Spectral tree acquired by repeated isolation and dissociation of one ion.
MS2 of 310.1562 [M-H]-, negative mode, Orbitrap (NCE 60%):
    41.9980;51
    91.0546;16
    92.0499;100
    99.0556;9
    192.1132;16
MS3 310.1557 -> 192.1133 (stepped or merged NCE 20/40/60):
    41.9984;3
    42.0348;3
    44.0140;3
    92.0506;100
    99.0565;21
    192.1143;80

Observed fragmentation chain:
C18H20N3O2- -(C8H6O)-> C10H14N3O-
- Formula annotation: C18H21N3O2
- Which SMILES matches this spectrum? Cc1ccc(C(=O)NCCCNC(=O)Cc2ccccc2)cn1
- Name: 6-Methyl-N-(3-phenylacetylamino-propyl)-nicotinamide
